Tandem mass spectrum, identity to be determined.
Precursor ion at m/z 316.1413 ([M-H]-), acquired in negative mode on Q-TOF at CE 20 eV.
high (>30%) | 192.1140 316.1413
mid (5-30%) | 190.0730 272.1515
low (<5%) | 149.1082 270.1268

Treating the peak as [M-H]- leaves a neutral of 316.1413 + 1.0073 = 317.1486 Da.
Of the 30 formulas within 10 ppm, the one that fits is C15H19N5O3 (-0.7 ppm, RDBE 9).
The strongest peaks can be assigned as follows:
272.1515 C14H18N5O-, loss of carbon dioxide (CO2)
192.1140 C10H14N3O-, loss of C5H4N2O2
190.0730 C8H8N5O-, loss of C7H10O2
Annotated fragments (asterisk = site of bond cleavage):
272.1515 *Cn1ccc(NC(=O)c2cnn(C3CCCCC3)c2)n1
192.1140 *NC(=O)c1cnn(C2CCCCC2)c1
190.0730 *Cn1ccc(NC(=O)c2cnn(*)c2)n1
Everything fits O=C(O)Cn1ccc(NC(=O)c2cnn(C3CCCCC3)c2)n1, a C15H19N5O3 molecule.
